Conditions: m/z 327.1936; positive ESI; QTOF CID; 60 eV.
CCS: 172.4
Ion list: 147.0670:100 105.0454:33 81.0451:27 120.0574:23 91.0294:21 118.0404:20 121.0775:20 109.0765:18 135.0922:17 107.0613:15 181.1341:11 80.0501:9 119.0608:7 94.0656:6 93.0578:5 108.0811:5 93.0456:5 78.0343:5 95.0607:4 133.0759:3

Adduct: [M+H]+
Neutral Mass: 326.1855
Formula: C17H22N6O
Fragments: 147.0670 C7H7N4+, 120.0574 C6H6N3+, 105.0454 C6H5N2+, 91.0294 C5H3N2+, 81.0451 C4H5N2+
Groups: nitrile, pyrazole, pyrimidine
Smiles: CCn1nccc1C1OCCCC1CNc1nc(C)cc(C#N)n1
Name: 2-({[(2R,3S)-2-(1-ethyl-1H-pyrazol-5-yl)oxan-3-yl]methyl}amino)-6-methylpyrimidine-4-carbonitrile
